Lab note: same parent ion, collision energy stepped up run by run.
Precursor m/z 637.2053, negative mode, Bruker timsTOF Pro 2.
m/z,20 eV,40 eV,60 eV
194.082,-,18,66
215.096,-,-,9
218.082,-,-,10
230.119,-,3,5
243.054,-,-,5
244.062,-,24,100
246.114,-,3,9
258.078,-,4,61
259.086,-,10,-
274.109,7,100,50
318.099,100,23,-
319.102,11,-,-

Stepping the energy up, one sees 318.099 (C16H16NO6-) lose its lead to 244.062 (C13H10NO4-).
Q: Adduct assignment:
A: [2M-H]-
Q: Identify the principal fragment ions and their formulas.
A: 318.099 C16H16NO6-; 274.109 C15H16NO4-; 258.078 C14H12NO4-; 244.062 C13H10NO4-; 194.082 C10H12NO3-
Q: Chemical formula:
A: C16H17NO6
Q: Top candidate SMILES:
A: COc1cc(C(=O)NCc2ccc(C(=O)O)o2)cc(OC)c1C
Q: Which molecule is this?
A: 5-{[(3,5-dimethoxy-4-methylphenyl)formamido]methyl}furan-2-carboxylic acid
